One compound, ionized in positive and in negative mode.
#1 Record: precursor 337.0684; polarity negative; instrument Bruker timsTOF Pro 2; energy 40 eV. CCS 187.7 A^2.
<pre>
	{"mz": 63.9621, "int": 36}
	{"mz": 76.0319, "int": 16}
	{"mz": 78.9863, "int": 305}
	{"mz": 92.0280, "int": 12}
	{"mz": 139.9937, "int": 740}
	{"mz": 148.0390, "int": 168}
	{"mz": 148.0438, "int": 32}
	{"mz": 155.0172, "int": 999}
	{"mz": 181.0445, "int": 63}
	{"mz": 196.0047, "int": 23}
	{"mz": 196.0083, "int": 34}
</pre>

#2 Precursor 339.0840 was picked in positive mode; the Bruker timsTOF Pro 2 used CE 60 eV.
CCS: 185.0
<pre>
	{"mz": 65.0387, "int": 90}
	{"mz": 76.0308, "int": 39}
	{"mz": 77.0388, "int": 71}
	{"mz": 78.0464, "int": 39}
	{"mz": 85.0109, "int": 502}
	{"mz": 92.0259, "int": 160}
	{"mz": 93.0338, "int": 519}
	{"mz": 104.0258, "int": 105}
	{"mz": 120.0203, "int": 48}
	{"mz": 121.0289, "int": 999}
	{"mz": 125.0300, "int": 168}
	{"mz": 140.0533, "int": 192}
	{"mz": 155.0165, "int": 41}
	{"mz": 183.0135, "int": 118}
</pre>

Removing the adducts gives 338.0757 from 337.0684 as [M-H]-; 338.0767 from 339.0840 as [M+H]+.
- Formula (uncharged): C15H18N2O3S2
- What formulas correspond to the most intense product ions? from the [M-H]- precursor, 181.0445 C8H9N2OS-; 155.0172 C7H7O2S-; 139.9937 C6H4O2S-; 78.9863 CH3O2S-; 63.9621 O2S-
- Compound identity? N-[2-(2-ethyl-1,3-thiazol-4-yl)ethyl]-4-methanesulfonylbenzamide
- Top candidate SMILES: N(CCc1csc(CC)n1)C(=O)c1ccc(S(C)(=O)=O)cc1
